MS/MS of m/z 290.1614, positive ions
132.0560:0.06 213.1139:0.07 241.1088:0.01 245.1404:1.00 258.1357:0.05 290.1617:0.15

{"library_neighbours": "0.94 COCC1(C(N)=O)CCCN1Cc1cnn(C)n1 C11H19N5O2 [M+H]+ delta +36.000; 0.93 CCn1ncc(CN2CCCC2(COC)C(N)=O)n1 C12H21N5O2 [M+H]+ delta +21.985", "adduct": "[M+H]+", "candidate_formulas": "C14H19N5O2 (+0.9 ppm), C11H20FN5O3 (-3.1 ppm), C9H20ClN9 (+3.8 ppm), C12H24N3O3P (-4.9 ppm), C8H21F2N5O4 (-7.0 ppm); 12 CHNOPSFCl formulas within 10 ppm", "formula": "C14H19N5O2", "smiles": "COCC1(C(N)=O)CCCN1Cc1cn2cccnc2n1", "instrument": "Bruker timsTOF Pro 2", "collision_energy": "20 eV", "ccs": "164.7"}
